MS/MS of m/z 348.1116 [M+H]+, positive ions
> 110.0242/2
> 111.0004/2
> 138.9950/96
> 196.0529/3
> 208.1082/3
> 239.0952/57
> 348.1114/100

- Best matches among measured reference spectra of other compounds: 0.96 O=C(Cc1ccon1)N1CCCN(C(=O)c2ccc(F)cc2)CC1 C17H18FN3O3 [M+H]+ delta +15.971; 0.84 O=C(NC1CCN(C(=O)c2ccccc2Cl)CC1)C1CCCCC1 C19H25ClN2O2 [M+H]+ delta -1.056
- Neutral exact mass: 347.1037
- Formulas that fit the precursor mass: C10H24Cl2N5O2P (-0.4 ppm), C17H18ClN3O3 (+1.9 ppm), C13H22ClF3NO2P (+4.2 ppm), C17H21Cl2F2N (+6.9 ppm); 83 CHNOPSFCl formulas within 10 ppm
- Which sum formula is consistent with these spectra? C17H18ClN3O3
- RDBE: 10
- Suggested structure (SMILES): C(=O)(c1ccc(Cl)cc1)N1CCCN(C(=O)Cc2ccon2)CC1
- MS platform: Bruker timsTOF Pro 2
- Which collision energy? 20 eV
- Collision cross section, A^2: 174.5
